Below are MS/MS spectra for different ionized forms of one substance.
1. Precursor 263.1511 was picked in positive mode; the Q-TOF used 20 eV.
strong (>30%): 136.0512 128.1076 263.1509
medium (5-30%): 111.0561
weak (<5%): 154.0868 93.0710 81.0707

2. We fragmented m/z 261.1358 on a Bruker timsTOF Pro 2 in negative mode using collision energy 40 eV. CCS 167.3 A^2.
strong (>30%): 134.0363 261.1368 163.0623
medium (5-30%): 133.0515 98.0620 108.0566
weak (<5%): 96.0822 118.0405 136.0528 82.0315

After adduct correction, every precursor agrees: 262.1438 from 263.1511 as [M+H]+; 262.1431 from 261.1358 as [M-H]-.
- Which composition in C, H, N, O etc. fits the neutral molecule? C13H18N4O2
- Fragment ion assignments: from the [M+H]+ precursor, 136.0512 C6H6N3O+, 128.1076 C7H14NO+, 111.0561 C5H7N2O+
- Proposed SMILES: C1OCCCC12CN(C(=O)Nc1ccnnc1C)C2
